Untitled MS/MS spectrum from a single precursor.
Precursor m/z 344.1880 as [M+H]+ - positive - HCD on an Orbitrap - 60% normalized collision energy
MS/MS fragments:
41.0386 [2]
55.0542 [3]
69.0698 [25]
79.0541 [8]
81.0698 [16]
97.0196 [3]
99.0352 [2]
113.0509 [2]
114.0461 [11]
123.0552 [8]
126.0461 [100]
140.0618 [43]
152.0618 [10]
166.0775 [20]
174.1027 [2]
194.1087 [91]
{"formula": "C18H22FN5O", "smiles": "Fc1cncnc1N1CCC(COc2cc(C3CCC3)ncn2)CC1"}
